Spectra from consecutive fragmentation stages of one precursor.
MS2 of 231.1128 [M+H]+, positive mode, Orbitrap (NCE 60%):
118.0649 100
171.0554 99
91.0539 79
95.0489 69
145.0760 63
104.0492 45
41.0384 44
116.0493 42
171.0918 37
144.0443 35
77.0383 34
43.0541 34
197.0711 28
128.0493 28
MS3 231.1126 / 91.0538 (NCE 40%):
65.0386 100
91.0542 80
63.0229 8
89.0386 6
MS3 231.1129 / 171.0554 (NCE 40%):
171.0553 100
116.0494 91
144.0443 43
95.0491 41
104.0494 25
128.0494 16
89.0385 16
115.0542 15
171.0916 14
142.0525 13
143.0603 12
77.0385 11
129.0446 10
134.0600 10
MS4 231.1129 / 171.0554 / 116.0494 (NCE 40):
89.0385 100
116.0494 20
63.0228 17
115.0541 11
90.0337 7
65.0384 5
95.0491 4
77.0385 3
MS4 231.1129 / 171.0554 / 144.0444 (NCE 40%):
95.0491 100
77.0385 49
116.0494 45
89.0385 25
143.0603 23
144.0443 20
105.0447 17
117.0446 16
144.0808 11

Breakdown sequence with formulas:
C13H15N2O2+, minus C3H8O gives C10H7N2O+, minus C2HNO gives C8H6N+
C13H15N2O2+, minus C3H8O gives C10H7N2O+, minus CHN gives C9H6NO+
Formula: C13H14N2O2
Smiles: CC(C)c1nn(-c2ccccc2)cc1C(=O)O
